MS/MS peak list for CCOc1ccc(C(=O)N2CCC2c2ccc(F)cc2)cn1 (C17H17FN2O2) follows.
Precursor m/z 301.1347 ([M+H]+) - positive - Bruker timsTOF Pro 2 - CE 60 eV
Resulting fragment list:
94.0298 100
95.0376 88
133.0409 81
106.0305 53
122.0244 52 C6H4NO2+
90.0350 50
78.0352 49
151.0512 48 C7H7N2O2+
105.0455 43
124.0400 26 C6H6NO2+
123.0562 21
95.0612 14
115.0547 12 C9H7+
109.0457 9 C7H6F+
80.0508 9
77.0275 7
135.0610 4 C9H8F+
79.0194 3
121.0410 3
76.0192 2
CCS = 169.8
